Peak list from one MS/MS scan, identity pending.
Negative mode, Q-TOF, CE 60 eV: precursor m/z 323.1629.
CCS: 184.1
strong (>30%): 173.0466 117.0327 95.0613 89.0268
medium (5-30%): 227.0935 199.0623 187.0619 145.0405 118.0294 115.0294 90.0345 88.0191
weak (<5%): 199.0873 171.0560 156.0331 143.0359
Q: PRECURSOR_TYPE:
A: [M-H]-
Q: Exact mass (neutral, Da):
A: 324.1699
Q: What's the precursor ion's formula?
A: C17H19N6O-
Q: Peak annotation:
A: 173.0466 C8H5N4O-, 95.0613 C5H7N2-, 89.0268 C6H3N-
Q: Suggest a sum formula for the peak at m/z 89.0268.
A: C6H3N-
Q: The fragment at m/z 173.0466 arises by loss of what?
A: C9H14N2
Q: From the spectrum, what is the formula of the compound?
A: C17H20N6O
Q: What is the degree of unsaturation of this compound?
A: 11
Q: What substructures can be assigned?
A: amide, benzene ring, piperidine, pyrazole
Q: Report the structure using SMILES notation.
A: Cc1cc(C)n(C2CCCN(C(=O)c3ccc4[nH]nnc4c3)C2)n1
Q: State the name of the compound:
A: 5-[3-(3,5-dimethyl-1H-pyrazol-1-yl)piperidine-1-carbonyl]-1H-1,2,3-benzotriazole
